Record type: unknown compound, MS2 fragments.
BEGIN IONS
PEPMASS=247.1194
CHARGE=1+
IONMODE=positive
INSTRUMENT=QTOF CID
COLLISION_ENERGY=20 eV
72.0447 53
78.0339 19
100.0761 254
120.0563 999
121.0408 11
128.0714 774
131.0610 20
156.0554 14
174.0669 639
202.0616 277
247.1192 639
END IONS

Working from [M+H]+: M = 247.1194 - 1.0073 = 246.1121 Da.
Considering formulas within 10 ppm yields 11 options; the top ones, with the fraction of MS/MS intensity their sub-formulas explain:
C12H14N4O2 +1.8 ppm, 100%
C9H15FN4O3 -2.8 ppm, 45%
C10H19N2O3P -4.9 ppm, 99%
C7H15ClN8 +5.3 ppm, 42%
C11H19ClN2O2 -5.6 ppm, 98%
Preferred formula C12H14N4O2 -- +1.8 ppm, RDBE 8, strongest fragment support.
Explaining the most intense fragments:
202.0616 C10H8N3O2+, loss of dimethylamine or ethylamine (C2H7N)
174.0669 C9H8N3O+, loss of C3H7NO
120.0563 C6H6N3+, loss of C6H9NO2
100.0761 C5H10NO+, loss of C7H5N3O
72.0447 C3H6NO+, loss of C9H9N3O
Fragment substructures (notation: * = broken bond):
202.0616 *C(=O)CCc1nc(-c2ccccn2)no1
174.0669 *CCc1nc(-c2ccccn2)no1
100.0761 *CCC(=O)N(C)C
72.0447 *C(=O)N(C)C
The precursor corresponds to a C12H14N4O2 species with structure CN(C)C(=O)CCc1nc(-c2ccccn2)no1.
